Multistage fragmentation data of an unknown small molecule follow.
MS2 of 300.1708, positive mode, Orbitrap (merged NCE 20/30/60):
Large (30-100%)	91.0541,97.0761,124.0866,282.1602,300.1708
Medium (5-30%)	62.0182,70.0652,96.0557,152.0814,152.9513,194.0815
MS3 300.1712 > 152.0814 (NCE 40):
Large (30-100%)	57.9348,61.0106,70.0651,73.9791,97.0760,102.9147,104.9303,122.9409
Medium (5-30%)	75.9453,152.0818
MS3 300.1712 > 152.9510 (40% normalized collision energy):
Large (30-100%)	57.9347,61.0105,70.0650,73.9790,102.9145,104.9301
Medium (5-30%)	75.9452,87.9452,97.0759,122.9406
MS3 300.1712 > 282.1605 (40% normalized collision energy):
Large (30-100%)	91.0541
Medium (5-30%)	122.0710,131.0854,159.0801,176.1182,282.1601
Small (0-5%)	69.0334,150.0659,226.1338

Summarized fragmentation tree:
C17H22N3O2+ -(C10H12O)-> C7H10N3O+
C17H22N3O2+ -(H2O)-> C17H20N3O+
{"adduct": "[M+H]+", "formula": "C17H21N3O2", "smiles": "CC(O)(CCc1ccccc1)C(=O)N1CCCc2[nH]ncc21", "name": "2-hydroxy-2-methyl-4-phenyl-1-{2H,4H,5H,6H,7H-pyrazolo[4,3-b]pyridin-4-yl}butan-1-one"}
